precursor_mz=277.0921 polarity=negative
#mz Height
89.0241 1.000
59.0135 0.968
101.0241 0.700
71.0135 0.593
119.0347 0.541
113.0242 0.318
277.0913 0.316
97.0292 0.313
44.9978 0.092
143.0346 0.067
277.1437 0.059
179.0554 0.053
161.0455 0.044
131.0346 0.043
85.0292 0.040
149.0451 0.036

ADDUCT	[M-H]-
NEUTRAL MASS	278.1002
FORMULA	C11H18O8
PRECURSOR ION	C11H17O8-
NEUTRAL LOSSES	C6H12O6 (a hexose) to 97.0292
RDBE	3
SMILES	C=C(CCOC1OC(CO)C(O)C(O)C1O)C(=O)O
NAME	Securiterpenoside
INSTRUMENT	Orbitrap ID-X
COLLISION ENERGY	20% (normalized)
